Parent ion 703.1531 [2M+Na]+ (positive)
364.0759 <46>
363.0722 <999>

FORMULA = C11H15F3N4O3S
PRECURSOR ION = C22H30F6N8NaO6S2+
INSTRUMENT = Bruker timsTOF Pro 2
COLLISION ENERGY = stepped 20/40/60 eV
CCS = 233.8
